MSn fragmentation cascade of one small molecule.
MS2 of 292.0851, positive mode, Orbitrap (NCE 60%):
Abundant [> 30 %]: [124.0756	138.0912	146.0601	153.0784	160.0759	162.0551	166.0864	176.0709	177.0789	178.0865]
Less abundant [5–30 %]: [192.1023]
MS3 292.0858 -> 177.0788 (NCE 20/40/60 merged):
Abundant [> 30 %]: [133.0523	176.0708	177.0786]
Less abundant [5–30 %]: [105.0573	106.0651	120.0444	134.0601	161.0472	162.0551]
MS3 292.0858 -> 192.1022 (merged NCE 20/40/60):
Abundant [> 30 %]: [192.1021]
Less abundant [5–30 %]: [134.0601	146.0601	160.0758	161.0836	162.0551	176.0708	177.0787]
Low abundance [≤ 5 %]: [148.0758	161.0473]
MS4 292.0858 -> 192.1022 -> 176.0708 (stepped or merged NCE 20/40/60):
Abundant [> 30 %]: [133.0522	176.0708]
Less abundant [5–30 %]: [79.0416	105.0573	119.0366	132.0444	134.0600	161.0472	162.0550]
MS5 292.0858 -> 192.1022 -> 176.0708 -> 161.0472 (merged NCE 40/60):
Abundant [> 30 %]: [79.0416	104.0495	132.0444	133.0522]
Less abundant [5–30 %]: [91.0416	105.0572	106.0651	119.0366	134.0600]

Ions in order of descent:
C11H18NO6S+ -(CH7O4S)-> C10H11NO2+
C11H18NO6S+ -(H4O4S)-> C11H14NO2+ -(CH4)-> C10H10NO2+ -(CH3)-> C9H7NO2+
adduct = [M+H]+
formula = C11H17NO6S
smiles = COc1cc(NCC(O)CS(=O)(=O)O)cc(OC)c1
